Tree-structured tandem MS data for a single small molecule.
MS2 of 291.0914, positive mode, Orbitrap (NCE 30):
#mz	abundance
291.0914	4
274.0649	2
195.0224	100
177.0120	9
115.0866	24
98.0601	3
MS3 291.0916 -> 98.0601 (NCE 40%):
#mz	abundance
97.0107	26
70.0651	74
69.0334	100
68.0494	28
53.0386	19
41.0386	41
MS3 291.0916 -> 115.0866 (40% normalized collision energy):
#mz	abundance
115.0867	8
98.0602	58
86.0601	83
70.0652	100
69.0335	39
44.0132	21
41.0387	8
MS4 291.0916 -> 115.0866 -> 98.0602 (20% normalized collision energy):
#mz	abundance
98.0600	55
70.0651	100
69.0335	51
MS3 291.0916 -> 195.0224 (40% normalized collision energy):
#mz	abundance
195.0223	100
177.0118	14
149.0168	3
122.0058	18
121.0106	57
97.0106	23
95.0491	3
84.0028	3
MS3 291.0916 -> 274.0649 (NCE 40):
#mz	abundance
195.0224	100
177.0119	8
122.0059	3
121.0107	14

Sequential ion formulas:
C13H15N4O2S+ -(C8H7N3OS)-> C5H8NO+
C13H15N4O2S+ -(C8H4N2OS)-> C5H11N2O+ -(H3N)-> C5H8NO+
C13H15N4O2S+ -(H3N)-> C13H12N3O2S+
Determine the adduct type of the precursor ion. [M+H]+
Deduce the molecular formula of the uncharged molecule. C13H14N4O2S
Tentative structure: NC(=O)C1CCN(C(=O)c2cc(-c3cccs3)[nH]n2)C1
